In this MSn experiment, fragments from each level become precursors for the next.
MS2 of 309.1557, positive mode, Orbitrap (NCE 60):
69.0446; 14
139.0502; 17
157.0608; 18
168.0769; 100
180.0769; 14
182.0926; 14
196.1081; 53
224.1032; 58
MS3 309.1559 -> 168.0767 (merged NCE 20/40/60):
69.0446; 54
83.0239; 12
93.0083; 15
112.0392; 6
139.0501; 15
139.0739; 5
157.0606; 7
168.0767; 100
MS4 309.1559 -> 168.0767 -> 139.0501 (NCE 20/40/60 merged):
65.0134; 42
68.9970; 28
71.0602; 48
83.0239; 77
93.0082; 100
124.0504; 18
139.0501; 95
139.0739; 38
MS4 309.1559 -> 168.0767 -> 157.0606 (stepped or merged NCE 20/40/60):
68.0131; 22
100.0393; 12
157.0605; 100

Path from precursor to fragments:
C14H21N4O4+ -(C7H11NO2)-> C7H10N3O2+ -(CH3N)-> C6H7N2O2+
adduct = [M+H]+
formula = C14H20N4O4
smiles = COc1cc(OC)nc(N2CCOC(C(=O)NC3CC3)C2)n1
